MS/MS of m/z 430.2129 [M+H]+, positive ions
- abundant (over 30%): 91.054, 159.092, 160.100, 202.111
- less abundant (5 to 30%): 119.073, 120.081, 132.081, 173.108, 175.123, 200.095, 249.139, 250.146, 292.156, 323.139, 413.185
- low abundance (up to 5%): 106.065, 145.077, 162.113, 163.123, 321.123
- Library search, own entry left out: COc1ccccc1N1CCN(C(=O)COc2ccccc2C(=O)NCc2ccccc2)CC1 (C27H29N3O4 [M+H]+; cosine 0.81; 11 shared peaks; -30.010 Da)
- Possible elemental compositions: C13H26F3N9O4 (-0.8 ppm), C26H27N3O3 (+0.9 ppm), C13H29ClF5N7O (+3.3 ppm), C16H25F6N7 (-4.5 ppm); 109 CHNOPSFCl formulas within 10 ppm
- What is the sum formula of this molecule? C26H27N3O3
- For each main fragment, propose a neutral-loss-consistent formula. 323.139 C19H19N2O3+, 202.111 C12H14N2O+, 200.095 C12H12N2O+, 173.108 C11H13N2+, 160.100 C10H12N2+, 159.092 C10H11N2+, 132.081 C9H10N+, 91.054 C7H7+
- Which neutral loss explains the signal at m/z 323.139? C7H9N
- Functional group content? amide; aniline nitrogen; benzene ring; piperazine
- Translate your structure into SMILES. c1ccccc1N1CCN(C(=O)COc2cccc(C(=O)NCc3ccccc3)c2)CC1
- Instrument: Bruker timsTOF Pro 2
- Collision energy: 40 eV
- Collision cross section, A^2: 200.6
